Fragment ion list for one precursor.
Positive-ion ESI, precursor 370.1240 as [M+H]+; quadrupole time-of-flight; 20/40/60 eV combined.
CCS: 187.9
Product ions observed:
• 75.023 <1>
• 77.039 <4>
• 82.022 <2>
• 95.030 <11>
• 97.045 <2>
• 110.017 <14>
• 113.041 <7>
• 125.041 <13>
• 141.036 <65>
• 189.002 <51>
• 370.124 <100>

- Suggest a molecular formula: C16H20FN3O4S
- What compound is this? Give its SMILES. C1CCC(Cc2nnc(NS(=O)(=O)c3ccc(OC)cc3F)o2)CC1
- Identified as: N-[5-(cyclohexylmethyl)-1,3,4-oxadiazol-2-yl]-2-fluoro-4-methoxybenzene-1-sulfonamide
